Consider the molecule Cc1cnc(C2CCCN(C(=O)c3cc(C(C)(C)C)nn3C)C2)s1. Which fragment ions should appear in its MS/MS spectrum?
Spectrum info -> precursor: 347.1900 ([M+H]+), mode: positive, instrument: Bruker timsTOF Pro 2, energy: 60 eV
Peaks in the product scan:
81.045:66 "C4H5N2+", 109.040:99 "C5H5N2O+", 112.022:93 "C5H6NS+", 121.076:187 "C7H9N2+", 122.084:261 "C7H10N2+", 150.038:55 "C8H8NS+", 151.046:68 "C8H9NS+", 165.103:999 "C9H13N2O+"
CCS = 190.0
